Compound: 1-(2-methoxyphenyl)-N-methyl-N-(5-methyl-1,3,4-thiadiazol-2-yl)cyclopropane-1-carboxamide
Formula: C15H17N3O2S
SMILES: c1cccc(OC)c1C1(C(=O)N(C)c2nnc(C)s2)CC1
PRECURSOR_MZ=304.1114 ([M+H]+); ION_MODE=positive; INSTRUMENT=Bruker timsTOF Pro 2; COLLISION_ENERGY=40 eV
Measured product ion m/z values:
91.055|100 (C7H7+)
107.050|11 (C7H7O+)
115.055|9 (C9H7+)
117.070|11 (C9H9+)
119.086|15 (C9H11+)
129.070|4 (C10H9+)
131.050|4 (C9H7O+)
132.057|14
147.081|42 (C10H11O+)
CCS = 167.6
